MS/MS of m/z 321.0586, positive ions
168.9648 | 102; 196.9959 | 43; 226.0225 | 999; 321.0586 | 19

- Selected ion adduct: [M+H]+
- Elemental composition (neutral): C15H17BrN2O
- For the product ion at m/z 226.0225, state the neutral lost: C5H5NO
- Equivalents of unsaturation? 8
- Tentative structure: CC(CNCc1ccc(Br)cc1)Oc1ccccn1
- MS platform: Orbitrap ID-X
- Collision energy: NCE 15
